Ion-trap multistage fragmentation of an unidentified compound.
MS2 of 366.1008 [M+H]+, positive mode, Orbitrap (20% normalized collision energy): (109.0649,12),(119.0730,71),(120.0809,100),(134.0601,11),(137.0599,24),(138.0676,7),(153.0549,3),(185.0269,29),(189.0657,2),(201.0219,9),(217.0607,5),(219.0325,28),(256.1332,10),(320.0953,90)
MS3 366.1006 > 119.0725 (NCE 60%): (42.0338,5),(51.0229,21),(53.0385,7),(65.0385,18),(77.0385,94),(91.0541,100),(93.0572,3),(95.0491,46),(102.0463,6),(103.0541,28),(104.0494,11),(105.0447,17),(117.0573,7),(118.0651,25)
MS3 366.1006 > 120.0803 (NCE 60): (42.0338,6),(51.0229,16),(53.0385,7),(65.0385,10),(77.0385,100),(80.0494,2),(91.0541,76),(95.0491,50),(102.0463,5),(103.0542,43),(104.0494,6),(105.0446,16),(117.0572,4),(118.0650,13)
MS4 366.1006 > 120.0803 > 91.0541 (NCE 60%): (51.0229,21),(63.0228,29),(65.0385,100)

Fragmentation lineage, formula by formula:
C17H20NO6S+ -(C9H11O6S)-> C8H9N+
C17H20NO6S+ -(C9H10O6S)-> C8H10N+ -(CH3N)-> C7H7+
Question: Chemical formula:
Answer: C17H19NO6S
Question: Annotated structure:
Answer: COc1ccc(OC)c(S(=O)(=O)NC(Cc2ccccc2)C(=O)O)c1
